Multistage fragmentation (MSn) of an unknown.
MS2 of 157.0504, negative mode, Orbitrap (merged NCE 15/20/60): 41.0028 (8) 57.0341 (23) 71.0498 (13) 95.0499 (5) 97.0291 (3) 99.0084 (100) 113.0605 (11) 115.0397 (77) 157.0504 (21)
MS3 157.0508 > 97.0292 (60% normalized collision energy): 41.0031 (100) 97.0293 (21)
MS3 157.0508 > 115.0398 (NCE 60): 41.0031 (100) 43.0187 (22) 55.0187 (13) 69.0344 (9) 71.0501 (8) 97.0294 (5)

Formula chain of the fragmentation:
C7H9O4- -(C2H4O2)-> C5H5O2-
C7H9O4- -(C2H2O)-> C5H7O3-
adduct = [M-H]-
formula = C7H10O4
class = Medium-chain keto acids and derivatives
name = 4,6-DIOXOHEPTANOIC ACID
smiles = CC(=O)CC(=O)CCC(=O)O
